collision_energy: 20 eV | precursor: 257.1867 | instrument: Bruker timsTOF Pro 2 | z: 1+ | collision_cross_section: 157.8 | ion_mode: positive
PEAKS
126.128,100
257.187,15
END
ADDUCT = [M+H]+
NEUTRAL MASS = 256.1787
FORMULA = C13H24N2O3
PRECURSOR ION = C13H25N2O3+
FRAGMENTS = 126.128 C8H16N+
GROUPS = carboxylic acid; amide; tertiary amine; piperidine
SMILES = CCCN1CCCCC1C(=O)N(C)CCC(=O)O
